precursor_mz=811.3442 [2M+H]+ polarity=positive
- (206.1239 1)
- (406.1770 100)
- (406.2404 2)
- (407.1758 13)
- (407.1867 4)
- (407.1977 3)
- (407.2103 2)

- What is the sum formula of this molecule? C23H23N3O4
- Parent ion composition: C46H47N6O8+
- Interpreted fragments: 406.1770 C23H24N3O4+
- Instrument: Bruker timsTOF Pro 2
- Energy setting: 20 eV
- Collision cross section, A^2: 270.1
